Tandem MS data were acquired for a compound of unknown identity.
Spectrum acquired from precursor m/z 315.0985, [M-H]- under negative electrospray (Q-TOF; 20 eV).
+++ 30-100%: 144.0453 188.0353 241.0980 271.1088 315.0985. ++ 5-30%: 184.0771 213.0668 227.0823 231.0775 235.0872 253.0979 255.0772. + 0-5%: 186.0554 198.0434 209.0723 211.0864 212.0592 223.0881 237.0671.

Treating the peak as [M-H]- leaves a neutral of 315.0985 + 1.0073 = 316.1058 Da.
Candidates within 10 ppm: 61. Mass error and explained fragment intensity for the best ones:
C16H16N2O5 -0.5 ppm, 99%
C8H18ClFN6O4 -1.4 ppm, 86%
C10H17N6O4P +2.8 ppm, 86%
C9H13FN8O4 +4.4 ppm, 84%
Highest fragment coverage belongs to C16H16N2O5, which deviates by -0.5 ppm and has RDBE 10.
Here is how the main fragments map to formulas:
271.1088 C15H15N2O3-, loss of carbon dioxide (CO2)
255.0772 C14H11N2O3-, loss of acetic acid (C2H4O2)
241.0980 C14H13N2O2-, loss of C2H2O3
231.0775 C12H11N2O3-, loss of C4H4O2
144.0453 C9H6NO-, loss of C7H9NO4
The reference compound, O=C(O)CC1CN(C(=O)c2cc3ccccc3c(=O)[nH]2)CCO1, has the formula C16H16N2O5.
